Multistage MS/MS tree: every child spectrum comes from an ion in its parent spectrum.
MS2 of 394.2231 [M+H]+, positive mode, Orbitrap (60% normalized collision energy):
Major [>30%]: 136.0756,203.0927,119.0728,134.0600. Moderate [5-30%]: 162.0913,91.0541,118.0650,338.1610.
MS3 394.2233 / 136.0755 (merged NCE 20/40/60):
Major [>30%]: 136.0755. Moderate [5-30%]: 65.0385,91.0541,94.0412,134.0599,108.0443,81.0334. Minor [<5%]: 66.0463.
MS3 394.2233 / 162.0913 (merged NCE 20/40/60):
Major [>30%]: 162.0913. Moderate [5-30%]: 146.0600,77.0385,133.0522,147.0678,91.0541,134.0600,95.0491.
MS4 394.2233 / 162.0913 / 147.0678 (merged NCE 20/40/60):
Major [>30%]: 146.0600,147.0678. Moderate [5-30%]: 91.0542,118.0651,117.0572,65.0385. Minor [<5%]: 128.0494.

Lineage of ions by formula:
C22H28N5O2+, minus C14H18N4O gives C8H10NO+
C22H28N5O2+, minus C12H16N4O gives C10H12NO+, minus CH3 gives C9H9NO+
1. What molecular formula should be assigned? C22H27N5O2
2. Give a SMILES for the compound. CCC(C)n1ncn(-c2ccc(N3CCN(c4ccc(O)cc4)CC3)cc2)c1=O
